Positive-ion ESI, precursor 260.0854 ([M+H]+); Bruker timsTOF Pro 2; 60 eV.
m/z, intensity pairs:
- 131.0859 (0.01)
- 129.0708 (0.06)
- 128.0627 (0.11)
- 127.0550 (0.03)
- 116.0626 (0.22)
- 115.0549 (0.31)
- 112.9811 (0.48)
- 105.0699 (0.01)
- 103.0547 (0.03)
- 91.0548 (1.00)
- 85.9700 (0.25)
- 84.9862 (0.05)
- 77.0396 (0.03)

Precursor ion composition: C13H14N3OS+. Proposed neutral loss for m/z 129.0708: C3H5N3OS. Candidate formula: C13H13N3OS. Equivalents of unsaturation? 9. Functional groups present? amide; benzene ring; pyrrolidine. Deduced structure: O=C(c1cnsn1)N1CCCC1c1ccccc1.
